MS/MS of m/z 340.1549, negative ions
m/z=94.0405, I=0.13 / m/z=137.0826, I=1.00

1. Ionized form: [M+Cl]-
2. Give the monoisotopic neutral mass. 305.1852
3. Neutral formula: C15H23N5O2
4. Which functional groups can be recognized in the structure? amide; pyrrolidine
5. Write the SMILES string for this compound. C1CCCC(NC(C)=O)(C(=O)N2CCC(c3ncn[nH]3)C2)C1
6. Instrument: Orbitrap ID-X
7. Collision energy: 60% (normalized)
